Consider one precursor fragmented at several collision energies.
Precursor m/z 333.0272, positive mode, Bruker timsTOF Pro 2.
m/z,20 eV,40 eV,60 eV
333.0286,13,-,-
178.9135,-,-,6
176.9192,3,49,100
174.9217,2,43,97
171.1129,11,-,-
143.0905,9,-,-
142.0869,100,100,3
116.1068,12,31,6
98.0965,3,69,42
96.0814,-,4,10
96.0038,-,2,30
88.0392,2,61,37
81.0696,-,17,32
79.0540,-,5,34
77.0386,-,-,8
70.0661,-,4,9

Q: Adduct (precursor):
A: [M+H]+
Q: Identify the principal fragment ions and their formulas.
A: 174.9217 C5H4BrS+, 171.1129 C8H15N2O2+, 142.0869 C7H12NO2+, 116.1068 C6H14NO+, 98.0965 C6H12N+, 96.0814 C6H10N+, 96.0038 C5H4S+, 81.0696 C6H9+
Q: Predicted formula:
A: C12H17BrN2O2S
Q: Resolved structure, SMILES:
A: O=C(NCc1sccc1Br)N1CCCC(CO)C1
